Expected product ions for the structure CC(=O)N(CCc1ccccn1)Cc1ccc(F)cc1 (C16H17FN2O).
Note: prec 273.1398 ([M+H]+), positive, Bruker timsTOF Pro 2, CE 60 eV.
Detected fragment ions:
ions = [(78.034, 0.11), (83.029, 0.32), (89.039, 0.03), (94.065, 0.04), (106.065, 0.20), (109.045, 1.00)]
Ion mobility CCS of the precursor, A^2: 160.7
